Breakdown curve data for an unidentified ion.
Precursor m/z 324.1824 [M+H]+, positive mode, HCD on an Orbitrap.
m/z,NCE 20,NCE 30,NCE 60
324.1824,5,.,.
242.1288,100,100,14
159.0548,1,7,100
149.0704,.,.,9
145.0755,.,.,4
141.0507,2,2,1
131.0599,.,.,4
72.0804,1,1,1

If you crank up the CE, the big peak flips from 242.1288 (C14H16N3O+) to 159.0548 (C9H7N2O+).
{"fragments": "242.1288 C14H16N3O+, 159.0548 C9H7N2O+", "formula": "C18H21N5O", "smiles": "C1CC(Cn2ccnc2C)N(C(=O)c2ccc3c(c2)ncn3C)C1"}
